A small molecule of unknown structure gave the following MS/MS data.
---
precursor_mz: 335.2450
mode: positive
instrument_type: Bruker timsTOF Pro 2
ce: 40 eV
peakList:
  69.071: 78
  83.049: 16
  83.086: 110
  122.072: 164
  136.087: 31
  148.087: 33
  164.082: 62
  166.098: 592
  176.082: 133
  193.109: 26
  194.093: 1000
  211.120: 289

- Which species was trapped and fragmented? [M+H]+
- Identify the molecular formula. C18H30N4O2
- 2D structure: c1(CC(=O)NC2CCCCC2CCC)nnc(C2CCOCC2)[nH]1
- Identify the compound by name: 2-[5-(oxan-4-yl)-4H-1,2,4-triazol-3-yl]-N-(2-propylcyclohexyl)acetamide
